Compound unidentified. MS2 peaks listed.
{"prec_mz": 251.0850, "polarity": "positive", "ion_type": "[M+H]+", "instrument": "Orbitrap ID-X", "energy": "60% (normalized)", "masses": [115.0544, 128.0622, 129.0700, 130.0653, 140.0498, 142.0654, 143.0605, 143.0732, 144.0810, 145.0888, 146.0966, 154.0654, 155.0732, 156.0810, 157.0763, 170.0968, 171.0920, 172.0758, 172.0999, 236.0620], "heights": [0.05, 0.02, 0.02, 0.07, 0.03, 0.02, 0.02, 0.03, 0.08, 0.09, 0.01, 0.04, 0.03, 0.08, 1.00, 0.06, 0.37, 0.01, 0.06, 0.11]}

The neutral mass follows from [M+H]+ as 251.0850 - 1.0073 = 250.0777 Da.
There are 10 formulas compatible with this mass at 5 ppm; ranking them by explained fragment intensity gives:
C12H14N2O2S +0.5 ppm, 100%
C10H8F2N6 -0.5 ppm, 73%
C20H10 -2.1 ppm, 9%
C6H13F3N2O5 +0.3 ppm, 5%
C12H11F5 -1.5 ppm, 5%
The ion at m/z 170.0968 discriminates the candidates: C12H14N2O2S gives C12H12N+, while C10H8F2N6 offers no subformula.
Result: C12H14N2O2S explains the most MS/MS signal at +0.5 ppm, RDBE 7.
Explaining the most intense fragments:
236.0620 C11H12N2O2S+, loss of a methyl radical (CH3)
170.0968 C12H12N+, loss of H3NO2S
156.0810 C11H10N+, loss of CH5NO2S
155.0732 C11H9N+, loss of CH6NO2S
154.0654 C11H8N+, loss of CH7NO2S
Top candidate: Dansylamide, C12H14N2O2S, SMILES CN(C)c1cccc2c(S(N)(=O)=O)cccc12
